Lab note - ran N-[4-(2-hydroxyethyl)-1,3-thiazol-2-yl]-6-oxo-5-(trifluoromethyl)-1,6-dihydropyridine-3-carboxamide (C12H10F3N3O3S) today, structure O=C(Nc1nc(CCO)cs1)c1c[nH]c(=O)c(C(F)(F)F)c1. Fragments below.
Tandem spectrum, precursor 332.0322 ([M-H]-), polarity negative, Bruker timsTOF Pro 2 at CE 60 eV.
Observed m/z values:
- >30%: 142.011 / 162.016 / 187.012 / 210.012
- 5-30%: 74.003 / 94.009 / 94.993 / 97.994 / 113.017 / 114.015 / 122.004 / 167.007
